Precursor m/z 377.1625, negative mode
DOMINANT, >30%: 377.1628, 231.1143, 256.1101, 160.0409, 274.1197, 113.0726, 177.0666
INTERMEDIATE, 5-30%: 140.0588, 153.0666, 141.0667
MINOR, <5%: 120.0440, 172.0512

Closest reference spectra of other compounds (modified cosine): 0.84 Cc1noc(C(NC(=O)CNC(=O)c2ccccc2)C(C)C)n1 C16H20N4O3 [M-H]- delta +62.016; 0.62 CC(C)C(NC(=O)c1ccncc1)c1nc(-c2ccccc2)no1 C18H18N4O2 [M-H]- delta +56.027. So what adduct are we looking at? [M-H]-. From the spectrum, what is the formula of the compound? C21H22N4O3. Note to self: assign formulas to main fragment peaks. 256.1101 C14H14N3O2-, 231.1143 C13H15N2O2-, 160.0409 C9H6NO2-. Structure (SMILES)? CC(C)C(NC(=O)CNC(=O)c1ccccc1)c1nc(-c2ccccc2)no1. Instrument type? Bruker timsTOF Pro 2. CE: 20 eV. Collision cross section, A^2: 200.2.
